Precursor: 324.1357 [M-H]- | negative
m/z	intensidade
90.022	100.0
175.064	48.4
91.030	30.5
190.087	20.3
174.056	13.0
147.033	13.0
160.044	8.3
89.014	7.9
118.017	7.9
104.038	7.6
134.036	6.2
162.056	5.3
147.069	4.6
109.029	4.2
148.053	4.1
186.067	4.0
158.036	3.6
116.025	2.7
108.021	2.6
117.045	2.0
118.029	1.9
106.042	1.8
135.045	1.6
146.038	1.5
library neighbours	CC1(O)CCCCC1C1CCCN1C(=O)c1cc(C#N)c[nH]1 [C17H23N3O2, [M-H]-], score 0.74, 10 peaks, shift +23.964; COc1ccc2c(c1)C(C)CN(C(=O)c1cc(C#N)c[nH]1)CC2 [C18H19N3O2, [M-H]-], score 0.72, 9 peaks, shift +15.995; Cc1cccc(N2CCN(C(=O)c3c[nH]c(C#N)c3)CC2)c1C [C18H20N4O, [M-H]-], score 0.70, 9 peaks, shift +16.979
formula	C18H19N3O3
precursor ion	C18H18N3O3-
fragments	175.064 C10H9NO2-, 91.030 C5H3N2-, 90.022 C5H2N2-
name	5-[3-(3,5-dimethoxyphenyl)pyrrolidine-1-carbonyl]-1H-pyrrole-3-carbonitrile
smiles	COc1cc(OC)cc(C2CCN(C(=O)c3cc(C#N)c[nH]3)C2)c1
instrument	Bruker timsTOF Pro 2
collision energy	60 eV
ccs	180.1
